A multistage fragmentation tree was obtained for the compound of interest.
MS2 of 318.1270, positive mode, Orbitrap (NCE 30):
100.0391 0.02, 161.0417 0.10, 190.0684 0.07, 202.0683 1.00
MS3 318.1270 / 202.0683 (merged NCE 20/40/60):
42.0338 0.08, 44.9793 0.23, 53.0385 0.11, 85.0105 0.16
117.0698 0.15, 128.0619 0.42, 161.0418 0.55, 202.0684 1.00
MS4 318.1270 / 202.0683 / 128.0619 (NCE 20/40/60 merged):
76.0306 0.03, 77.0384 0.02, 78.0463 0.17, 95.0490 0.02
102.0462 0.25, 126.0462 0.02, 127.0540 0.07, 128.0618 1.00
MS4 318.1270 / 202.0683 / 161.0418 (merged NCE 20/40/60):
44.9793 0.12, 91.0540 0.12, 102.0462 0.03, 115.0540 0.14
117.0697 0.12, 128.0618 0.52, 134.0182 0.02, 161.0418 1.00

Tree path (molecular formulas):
C16H20N3O2S+, minus C4H8N2O2 gives C12H12NS+, minus C2H3N gives C10H9S+
{"adduct": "[M+H]+", "formula": "C16H19N3O2S", "smiles": "CC(=O)NCC(=O)NCc1sc(-c2ccccc2C)nc1C"}
